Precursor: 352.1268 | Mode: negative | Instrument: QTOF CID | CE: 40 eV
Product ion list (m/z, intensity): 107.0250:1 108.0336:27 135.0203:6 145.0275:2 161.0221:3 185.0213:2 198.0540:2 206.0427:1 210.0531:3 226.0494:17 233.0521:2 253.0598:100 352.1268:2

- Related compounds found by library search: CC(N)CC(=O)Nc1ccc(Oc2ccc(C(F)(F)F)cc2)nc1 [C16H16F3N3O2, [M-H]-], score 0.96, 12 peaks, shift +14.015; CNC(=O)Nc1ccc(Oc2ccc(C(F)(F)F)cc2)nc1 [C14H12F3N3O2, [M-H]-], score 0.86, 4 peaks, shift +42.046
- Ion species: [M-H]-
- Possible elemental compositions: C17H18F3N3O2 (-2.9 ppm), C11H24Cl2F3N5 (-5.7 ppm), C11H23N5O6S (-8.0 ppm), C17H21F2N3OS (-9.2 ppm); 66 CHNOPSFCl formulas within 10 ppm
- Deduce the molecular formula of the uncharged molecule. C17H18F3N3O2
- Assigned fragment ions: 253.0598 C12H8F3N2O-, 161.0221 C7H4F3O-, 135.0203 C6H3N2O2-
- Structure, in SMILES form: CC(N)C(C)C(=O)Nc1ccc(Oc2ccc(C(F)(F)F)cc2)nc1
